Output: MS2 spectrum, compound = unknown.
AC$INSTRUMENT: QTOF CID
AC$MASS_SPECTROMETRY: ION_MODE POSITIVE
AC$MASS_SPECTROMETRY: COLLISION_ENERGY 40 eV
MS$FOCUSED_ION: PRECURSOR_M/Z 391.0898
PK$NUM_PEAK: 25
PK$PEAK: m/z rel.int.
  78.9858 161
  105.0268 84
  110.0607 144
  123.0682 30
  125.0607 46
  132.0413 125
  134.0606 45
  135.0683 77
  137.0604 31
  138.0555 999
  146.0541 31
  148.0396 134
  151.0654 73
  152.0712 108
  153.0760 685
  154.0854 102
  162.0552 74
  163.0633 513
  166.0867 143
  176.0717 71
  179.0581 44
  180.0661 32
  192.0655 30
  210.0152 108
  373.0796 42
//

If [M+H]+ is correct, the neutral compound is 391.0898 - 1.0073 = 390.0825 Da.
Even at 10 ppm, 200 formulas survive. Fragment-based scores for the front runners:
C10H15F4N6O4P -0.8 ppm, 100%
C14H19FN4O4S2 -1.7 ppm, 98%
C14H16F2N4O5S +4.0 ppm, 100%
Both C14H16F2N4O5S and C10H15F4N6O4P account for the product ions equally. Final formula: C14H16F2N4O5S (+4.0 ppm, RDBE 8).
The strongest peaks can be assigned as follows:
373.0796 C14H15F2N4O4S+, loss of water (H2O)
166.0867 C9H12NO2+, loss of C5H5F2N3O3S
162.0552 C9H8NO2+, loss of C5H9F2N3O3S
154.0854 C8H12NO2+, loss of C6H5F2N3O3S
148.0396 C8H6NO2+, loss of C6H11F2N3O3S
138.0555 C7H8NO2+, loss of C7H9F2N3O3S
134.0606 C8H8NO+, loss of C6H9F2N3O4S
78.9858 CH3O2S+, loss of C13H14F2N4O3
Rough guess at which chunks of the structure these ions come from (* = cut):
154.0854 *Nc1ccc(OC)c(OC)c1
78.9858 *S(C)(=O)=O
Result: 2-[4-(difluoromethyl)-5-methanesulfonyl-2H-1,2,3-triazol-2-yl]-N-(3,4-dimethoxyphenyl)acetamide | C14H16F2N4O5S | COc1ccc(NC(=O)Cn2nc(C(F)F)c(S(C)(=O)=O)n2)cc1OC
